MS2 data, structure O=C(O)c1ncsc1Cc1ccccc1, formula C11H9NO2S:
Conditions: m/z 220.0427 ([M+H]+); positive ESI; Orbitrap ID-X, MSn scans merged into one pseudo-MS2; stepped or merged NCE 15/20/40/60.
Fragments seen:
[44.9794] 3; [77.0385] 2; [95.0491] 3; [103.0542] 9; [130.0651] 10; [131.0491] 9; [140.0495] 11; [147.0263] 9; [157.0107] 5; [158.0600] 26; [169.0523] 3; [175.0213] 14; [184.0217] 6; [201.0244] 2; [202.0321] 100; [220.0429] 6
